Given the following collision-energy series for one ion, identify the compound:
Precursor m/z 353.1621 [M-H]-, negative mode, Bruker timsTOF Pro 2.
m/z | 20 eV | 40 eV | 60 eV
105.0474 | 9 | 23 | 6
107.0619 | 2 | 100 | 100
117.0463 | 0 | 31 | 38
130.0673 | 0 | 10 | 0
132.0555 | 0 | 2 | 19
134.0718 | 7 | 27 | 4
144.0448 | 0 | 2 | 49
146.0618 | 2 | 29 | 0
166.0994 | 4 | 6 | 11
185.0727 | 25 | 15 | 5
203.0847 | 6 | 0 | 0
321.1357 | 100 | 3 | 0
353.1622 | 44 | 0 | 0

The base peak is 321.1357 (C18H17N4O2-) when the collision energy is low and 107.0619 (C6H7N2-) when it is high.
What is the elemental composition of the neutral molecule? C19H22N4O3
Molecular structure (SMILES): COC1CC(c2ncc[nH]2)N(C(=O)CN2C(=O)CCc3ccccc32)C1
